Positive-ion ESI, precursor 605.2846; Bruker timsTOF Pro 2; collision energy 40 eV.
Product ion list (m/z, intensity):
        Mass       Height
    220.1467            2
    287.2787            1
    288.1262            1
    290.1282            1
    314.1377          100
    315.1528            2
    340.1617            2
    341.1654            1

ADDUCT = [2M+Na]+
NEUTRAL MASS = 291.1471
FORMULA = C16H21NO4
SMILES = Cc1cccc(CC(CNC(=O)C2CCOC2)C(=O)O)c1
